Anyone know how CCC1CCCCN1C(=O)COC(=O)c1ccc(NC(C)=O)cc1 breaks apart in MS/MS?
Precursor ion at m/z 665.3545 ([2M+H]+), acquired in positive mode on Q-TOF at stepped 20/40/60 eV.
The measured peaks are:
Abundant (over 30%):
162.0558 [C9H8NO2+]; 333.1817 [C18H25N2O4+]
Less abundant (5 to 30%):
120.0449 [C7H6NO+]; 219.1497 [C13H19N2O+]
Low abundance (up to 5%):
114.1278 [C7H16N+]; 121.0289 [C7H5O2+]; 220.0614 [C11H10NO4+]
CCS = 255.2
